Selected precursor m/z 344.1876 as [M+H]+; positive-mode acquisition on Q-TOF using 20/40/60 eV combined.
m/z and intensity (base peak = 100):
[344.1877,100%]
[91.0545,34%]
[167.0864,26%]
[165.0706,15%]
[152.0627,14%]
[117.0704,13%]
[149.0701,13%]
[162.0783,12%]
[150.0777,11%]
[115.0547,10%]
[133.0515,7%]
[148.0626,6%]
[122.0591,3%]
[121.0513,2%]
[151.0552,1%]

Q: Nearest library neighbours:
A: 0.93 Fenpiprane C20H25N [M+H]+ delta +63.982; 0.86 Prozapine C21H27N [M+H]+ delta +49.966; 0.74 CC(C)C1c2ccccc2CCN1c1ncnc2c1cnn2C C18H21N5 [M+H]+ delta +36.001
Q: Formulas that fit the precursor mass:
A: C11H30N5O3PS (-1.1 ppm), C21H21N5 (+1.8 ppm), C17H26FNO5 (+2.4 ppm); 36 CHNOPSFCl formulas within 10 ppm
Q: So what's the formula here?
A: C21H21N5
Q: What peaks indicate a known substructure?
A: 91.0545 = benzyl/tropylium
Q: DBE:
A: 14
Q: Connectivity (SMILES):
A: Cn1ncc2c(NCCC(c3ccccc3)c3ccccc3)ncnc21
Q: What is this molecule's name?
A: N-(3,3-diphenylpropyl)-1-methyl-1H-pyrazolo[3,4-d]pyrimidin-4-amine
